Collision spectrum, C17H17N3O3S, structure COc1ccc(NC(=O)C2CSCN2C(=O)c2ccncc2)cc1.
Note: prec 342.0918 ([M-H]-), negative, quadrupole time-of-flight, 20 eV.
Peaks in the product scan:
138.002 49
147.056 79 C8H7N2O-
161.036 42 C8H5N2O2-
165.013 102 C7H5N2OS-
193.020 80 C9H7NO2S-
208.044 999 C10H10NO2S-
227.082 56
296.104 87 C16H14N3O3-
342.092 270 C17H16N3O3S-
Collision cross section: 182.3
